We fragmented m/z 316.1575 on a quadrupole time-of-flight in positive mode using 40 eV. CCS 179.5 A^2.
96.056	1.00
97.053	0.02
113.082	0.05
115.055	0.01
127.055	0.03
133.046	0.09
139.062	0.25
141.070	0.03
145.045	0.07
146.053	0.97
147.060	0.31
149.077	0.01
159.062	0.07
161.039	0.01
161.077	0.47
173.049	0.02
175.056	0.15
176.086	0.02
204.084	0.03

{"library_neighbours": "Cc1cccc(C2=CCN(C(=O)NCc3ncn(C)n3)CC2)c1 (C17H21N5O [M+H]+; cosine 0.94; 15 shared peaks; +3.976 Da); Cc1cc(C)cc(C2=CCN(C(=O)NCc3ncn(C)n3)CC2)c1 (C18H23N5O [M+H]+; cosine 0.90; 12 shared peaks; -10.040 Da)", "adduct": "[M+H]+", "formula": "C16H18FN5O", "fragments": "161.077 C11H10F+, 146.053 C10H7F+, 96.056 C4H6N3+", "groups": "urea; benzene ring; aryl fluoride", "smiles": "Cn1cnc(CNC(=O)N2CC=C(c3ccc(F)cc3)CC2)n1"}
